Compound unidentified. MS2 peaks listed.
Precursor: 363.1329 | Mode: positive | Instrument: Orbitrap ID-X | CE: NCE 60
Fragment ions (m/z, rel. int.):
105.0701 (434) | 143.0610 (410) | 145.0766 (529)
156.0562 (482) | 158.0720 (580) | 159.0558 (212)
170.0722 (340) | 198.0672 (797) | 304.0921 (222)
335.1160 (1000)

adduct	[M+Na]+
neutral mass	340.1423
precursor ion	C19H20N2NaO4+
fragments	198.0672 C13H10O2+, 170.0722 C12H10O+, 105.0701 C8H9+
formula	C19H20N2O4
rdbe	11
groups	amide; benzene ring; furan
name	N-(5-methyl-3-isoxazolyl)-5-[(4-propylphenoxy)methyl]-2-furamide
smiles	CCCc1ccc(OCc2ccc(C(=O)Nc3cc(C)on3)o2)cc1
